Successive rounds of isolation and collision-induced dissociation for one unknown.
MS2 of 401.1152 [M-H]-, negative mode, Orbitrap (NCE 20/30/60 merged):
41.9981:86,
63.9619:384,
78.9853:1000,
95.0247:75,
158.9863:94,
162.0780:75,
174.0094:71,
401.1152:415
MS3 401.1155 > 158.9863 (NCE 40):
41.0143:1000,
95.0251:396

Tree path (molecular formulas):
C18H20F3N2O3S- -(C14H17F3)-> C4H3N2O3S-
FORMULA	C18H21F3N2O3S
SMILES	CC(c1nc(C2(c3cccc(C(F)(F)F)c3)CCCCC2)no1)S(C)(=O)=O
